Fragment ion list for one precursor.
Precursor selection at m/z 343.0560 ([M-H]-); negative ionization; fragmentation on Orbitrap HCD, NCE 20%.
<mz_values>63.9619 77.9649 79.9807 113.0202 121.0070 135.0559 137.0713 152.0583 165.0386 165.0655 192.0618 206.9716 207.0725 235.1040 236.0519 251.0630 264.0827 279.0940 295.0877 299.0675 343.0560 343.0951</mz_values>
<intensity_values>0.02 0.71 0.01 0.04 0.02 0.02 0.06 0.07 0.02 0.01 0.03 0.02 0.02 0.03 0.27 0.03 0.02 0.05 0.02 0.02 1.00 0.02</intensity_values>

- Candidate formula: C14H14F2N2O4S
- Top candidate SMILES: CCN1C=C(C(=O)OCc2cc(F)cc(F)c2)C(C)=NS1(=O)=O
- Proposed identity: 3,5-DIFLUOROBENZYL 2-ETHYL-5-METHYL-2H-1,2,6-THIADIAZINE-4-CARBOXYLATE 1,1-DIOXIDE
